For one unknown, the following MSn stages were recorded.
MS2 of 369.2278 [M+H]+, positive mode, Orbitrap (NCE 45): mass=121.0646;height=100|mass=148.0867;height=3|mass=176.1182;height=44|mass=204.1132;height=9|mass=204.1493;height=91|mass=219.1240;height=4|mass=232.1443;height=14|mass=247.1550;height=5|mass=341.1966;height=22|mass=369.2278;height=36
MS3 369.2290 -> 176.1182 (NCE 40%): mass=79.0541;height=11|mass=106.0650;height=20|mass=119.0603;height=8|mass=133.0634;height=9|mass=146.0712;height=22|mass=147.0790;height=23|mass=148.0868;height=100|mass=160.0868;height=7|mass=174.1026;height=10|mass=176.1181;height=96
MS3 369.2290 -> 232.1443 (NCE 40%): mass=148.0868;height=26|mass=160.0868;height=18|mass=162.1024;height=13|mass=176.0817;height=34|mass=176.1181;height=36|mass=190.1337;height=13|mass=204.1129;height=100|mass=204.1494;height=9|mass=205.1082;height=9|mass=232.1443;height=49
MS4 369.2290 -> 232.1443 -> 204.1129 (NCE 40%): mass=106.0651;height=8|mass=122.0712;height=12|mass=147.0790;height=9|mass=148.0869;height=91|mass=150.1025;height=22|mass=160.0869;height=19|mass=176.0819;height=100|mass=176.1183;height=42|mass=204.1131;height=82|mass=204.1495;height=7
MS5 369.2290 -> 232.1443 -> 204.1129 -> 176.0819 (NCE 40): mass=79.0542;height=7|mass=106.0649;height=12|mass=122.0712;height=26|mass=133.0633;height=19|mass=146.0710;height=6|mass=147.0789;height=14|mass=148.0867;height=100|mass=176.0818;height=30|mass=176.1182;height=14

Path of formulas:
C21H29N4O2+ -(C11H15NO2)-> C10H14N3+
C21H29N4O2+ -(C8H11NO)-> C13H18N3O+ -(C2H4)-> C11H14N3O+ -(C2H4)-> C9H10N3O+
Formula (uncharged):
C21H28N4O2
Give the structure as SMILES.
COc1cccc(CNC(=O)C2CCc3nc(N(CC)CC)ncc3C2)c1
What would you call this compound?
2-(DIETHYLAMINO)-N-[(3-METHOXYPHENYL)METHYL]-5,6,7,8-TETRAHYDROQUINAZOLINE-6-CARBOXAMIDE
